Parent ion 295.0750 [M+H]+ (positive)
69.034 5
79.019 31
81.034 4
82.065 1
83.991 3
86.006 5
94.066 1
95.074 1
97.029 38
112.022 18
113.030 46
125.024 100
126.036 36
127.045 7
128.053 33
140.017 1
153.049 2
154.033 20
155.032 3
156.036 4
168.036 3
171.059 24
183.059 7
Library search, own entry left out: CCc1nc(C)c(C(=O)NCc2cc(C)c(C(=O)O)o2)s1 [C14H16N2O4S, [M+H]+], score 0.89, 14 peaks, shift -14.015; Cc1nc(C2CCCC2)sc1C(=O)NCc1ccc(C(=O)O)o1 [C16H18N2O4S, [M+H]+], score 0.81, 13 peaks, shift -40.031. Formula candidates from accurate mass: C13H14N2O4S (+1.0 ppm), C10H18ClF3O2S (+3.1 ppm), C8H15ClN6O2S (+3.9 ppm), C9H16ClN4O3P (+9.8 ppm); 58 CHNOPSFCl formulas within 10 ppm. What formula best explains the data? C13H14N2O4S. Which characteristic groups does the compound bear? carboxylic acid; amide; furan; thiazole. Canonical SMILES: CC(C)c1ncc(C(=O)NCc2ccc(C(=O)O)o2)s1. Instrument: Bruker timsTOF Pro 2. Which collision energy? 40 eV. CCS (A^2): 167.6.
